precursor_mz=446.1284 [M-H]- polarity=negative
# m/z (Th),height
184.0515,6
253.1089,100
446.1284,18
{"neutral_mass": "447.1365", "candidate_formulas": "C14H26F5NO7S (+1.5 ppm), C23H21N5O3S (-1.9 ppm), C23H18F5N3O (-3.0 ppm), C14H30ClN5O5S2 (-4.5 ppm); 119 CHNOPSFCl formulas within 5 ppm", "formula": "C23H21N5O3S", "fragments": "253.1089 C14H13N4O-; 184.0515 C10H6N3O-", "name": "Amuvatinib", "smiles": "c1c(CNC(=S)N2CCN(c3ncnc4c3oc3ccccc34)CC2)ccc2c1OCO2", "instrument": "Orbitrap ID-X", "collision_energy": "NCE 20%"}
